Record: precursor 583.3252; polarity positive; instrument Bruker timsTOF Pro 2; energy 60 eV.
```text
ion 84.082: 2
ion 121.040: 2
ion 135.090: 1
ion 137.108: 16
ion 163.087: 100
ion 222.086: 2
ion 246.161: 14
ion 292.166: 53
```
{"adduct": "[2M+H]+", "formula": "C15H21N3O3", "smiles": "CC1CCn2ncc(C(=O)NC(CC3CC3)C(=O)O)c2C1"}
